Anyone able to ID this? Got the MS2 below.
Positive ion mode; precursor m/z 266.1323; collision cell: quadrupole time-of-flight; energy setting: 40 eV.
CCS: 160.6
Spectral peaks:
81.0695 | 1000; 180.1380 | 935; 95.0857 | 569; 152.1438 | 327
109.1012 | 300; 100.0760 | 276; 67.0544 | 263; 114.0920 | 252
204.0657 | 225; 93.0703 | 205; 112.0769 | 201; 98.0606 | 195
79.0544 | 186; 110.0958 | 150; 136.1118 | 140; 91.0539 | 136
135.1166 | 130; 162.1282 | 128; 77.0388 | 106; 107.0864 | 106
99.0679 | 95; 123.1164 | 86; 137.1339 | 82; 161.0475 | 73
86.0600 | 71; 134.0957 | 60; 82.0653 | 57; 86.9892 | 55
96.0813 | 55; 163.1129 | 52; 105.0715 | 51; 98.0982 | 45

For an [M+H]+ ion, the uncharged species has mass 266.1323 - 1.0073 = 265.1250 Da.
Formula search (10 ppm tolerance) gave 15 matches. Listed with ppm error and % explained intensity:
C13H19N3OS +0.5 ppm, 94%
C15H20ClNO +6.3 ppm, 93%
C14H20NO2P +7.0 ppm, 94%
Fragment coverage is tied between C13H19N3OS and C14H20NO2P; the assignment is C13H19N3OS (+0.5 ppm, RDBE 6).
Consistent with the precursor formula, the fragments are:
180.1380 C11H18NO+, loss of C2H2N2S
152.1438 C10H18N+, loss of C3H2N2OS
109.1012 C8H13+, loss of C5H7N3OS
100.0760 C5H10NO+, loss of C8H10N2S
95.0857 C7H11+, loss of C6H9N3OS
81.0695 C6H9+, loss of C7H11N3OS
67.0544 C5H7+, loss of C8H13N3OS
Explained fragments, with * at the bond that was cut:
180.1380 *C(=O)N1CCC(C)C2CCCCC21
152.1438 *N1CCC(C)C2CCCCC21
109.1012 *C(C)C1CCCCC1*
81.0695 *C1CCCCC1*
The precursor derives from 4-methyl-1-(1,2,3-thiadiazole-5-carbonyl)-decahydroquinoline (C13H19N3OS), SMILES CC1CCN(C(=O)c2cnns2)C2CCCCC12.
